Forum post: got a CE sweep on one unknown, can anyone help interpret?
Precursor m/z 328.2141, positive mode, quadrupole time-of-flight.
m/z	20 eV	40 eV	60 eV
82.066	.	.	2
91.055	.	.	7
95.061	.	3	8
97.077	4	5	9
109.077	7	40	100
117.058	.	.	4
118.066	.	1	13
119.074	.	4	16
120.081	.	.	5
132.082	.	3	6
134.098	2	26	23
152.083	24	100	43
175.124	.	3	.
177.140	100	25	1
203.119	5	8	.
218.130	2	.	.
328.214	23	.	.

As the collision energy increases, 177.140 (C11H17N2+) gives way to 109.077 (C6H9N2+) as the dominant ion.
adduct	[M+H]+
fragments	177.140 C11H17N2+, 152.083 C7H10N3O+, 134.098 C9H12N+, 119.074 C8H9N+, 118.066 C8H8N+, 109.077 C6H9N2+
formula	C18H25N5O
smiles	Cc1cc(CNC(=O)N2CCN(c3ccccc3C)CC2)n(C)n1
name	N-[(1,3-dimethyl-1H-pyrazol-5-yl)methyl]-4-(2-methylphenyl)piperazine-1-carboxamide
